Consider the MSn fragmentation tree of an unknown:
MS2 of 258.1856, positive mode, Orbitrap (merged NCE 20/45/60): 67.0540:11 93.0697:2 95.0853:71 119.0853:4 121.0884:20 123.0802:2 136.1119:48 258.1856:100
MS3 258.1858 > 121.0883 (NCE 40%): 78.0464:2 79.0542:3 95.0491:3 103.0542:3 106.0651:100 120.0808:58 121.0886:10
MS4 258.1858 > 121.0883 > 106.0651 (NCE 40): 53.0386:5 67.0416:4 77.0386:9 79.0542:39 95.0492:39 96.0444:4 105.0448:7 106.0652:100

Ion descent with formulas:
C17H24NO+ -(C9H13O)-> C8H11N+ -(CH3)-> C7H8N+
Q: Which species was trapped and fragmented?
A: [M+H]+
Q: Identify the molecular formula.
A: C17H23NO
Q: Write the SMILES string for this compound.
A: Cc1cc(C)c(NC(=O)C2CC3CCC2C3)c(C)c1
